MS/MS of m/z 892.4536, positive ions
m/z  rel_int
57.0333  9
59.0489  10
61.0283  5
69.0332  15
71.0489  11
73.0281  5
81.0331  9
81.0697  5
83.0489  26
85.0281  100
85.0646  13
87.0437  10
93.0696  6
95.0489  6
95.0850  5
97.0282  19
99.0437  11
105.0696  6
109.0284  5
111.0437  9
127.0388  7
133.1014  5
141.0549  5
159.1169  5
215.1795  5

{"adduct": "[M+NH4]+", "neutral_mass": "874.4198", "formula": "C42H66O19", "fragments": "97.0282 C5H5O2+; 85.0281 C4H5O2+; 69.0332 C4H5O+", "smiles": "COC1C(O)C(OC2CCC3(C)C(CCC45CCC6C7(COC(=O)C7)OC4(O)C6(C)CCC35)C2)OC(C)C1OC1OC(CO)C(OC2OC(CO)C(O)C(O)C2O)C(O)C1O", "instrument": "Orbitrap ID-X", "collision_energy": "60% (normalized)"}
